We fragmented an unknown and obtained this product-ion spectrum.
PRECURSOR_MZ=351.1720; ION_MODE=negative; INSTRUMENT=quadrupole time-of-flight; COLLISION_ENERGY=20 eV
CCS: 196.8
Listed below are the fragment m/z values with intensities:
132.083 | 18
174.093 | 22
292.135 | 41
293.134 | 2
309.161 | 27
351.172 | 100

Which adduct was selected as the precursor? [M-H]-
Give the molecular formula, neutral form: C21H24N2O3
Any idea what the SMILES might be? COc1ccc(C(CC(=O)Nc2ccc3c(c2)CCC3)NC(C)=O)cc1
